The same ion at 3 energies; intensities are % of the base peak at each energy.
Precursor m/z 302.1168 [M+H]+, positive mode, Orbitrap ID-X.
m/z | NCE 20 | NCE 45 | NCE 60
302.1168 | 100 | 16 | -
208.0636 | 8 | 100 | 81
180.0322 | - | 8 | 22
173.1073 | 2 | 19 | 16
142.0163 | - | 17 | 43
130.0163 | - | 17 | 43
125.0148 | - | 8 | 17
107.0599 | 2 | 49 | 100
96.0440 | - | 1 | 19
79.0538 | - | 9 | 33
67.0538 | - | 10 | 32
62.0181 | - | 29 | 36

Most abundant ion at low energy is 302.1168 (C15H17ClN5+); at high energy it is 107.0599 (C6H7N2+).
{"fragments": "208.0636 C10H11ClN3+, 180.0322 C8H7ClN3+, 173.1073 C11H13N2+, 142.0163 C5H5ClN3+, 130.0163 C4H5ClN3+, 107.0599 C6H7N2+, 79.0538 C6H7+, 67.0538 C5H7+", "formula": "C15H16ClN5", "smiles": "Clc1cnc(N2CCC3CN(c4ccccn4)CC32)nc1"}
